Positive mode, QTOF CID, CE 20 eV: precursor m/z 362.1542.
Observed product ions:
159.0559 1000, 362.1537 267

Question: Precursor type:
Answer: [M+H]+
Question: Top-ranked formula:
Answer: C18H23N3O3S
Question: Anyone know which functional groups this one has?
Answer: amide; sulfone; pyridine; imidazole
Question: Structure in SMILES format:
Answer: Cc1nc(C(=O)N2CCS(=O)(=O)C3(CCCCC3)C2)c2ccccn12
